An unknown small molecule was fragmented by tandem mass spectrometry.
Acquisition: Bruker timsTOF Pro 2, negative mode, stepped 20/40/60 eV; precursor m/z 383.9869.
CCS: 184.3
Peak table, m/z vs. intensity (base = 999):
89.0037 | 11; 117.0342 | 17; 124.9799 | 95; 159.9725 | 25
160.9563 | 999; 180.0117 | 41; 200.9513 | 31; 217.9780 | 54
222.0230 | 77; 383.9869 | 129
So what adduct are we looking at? [M-H]-
Which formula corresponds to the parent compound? C16H13Cl2NO4S
Which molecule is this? 2-(2,4-dichlorophenoxy)-N-(1,1-dioxo-2,3-dihydro-1lambda6-benzothiophen-3-yl)acetamide
Candidate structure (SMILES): O=C(COc1ccc(Cl)cc1Cl)NC1CS(=O)(=O)c2ccccc21
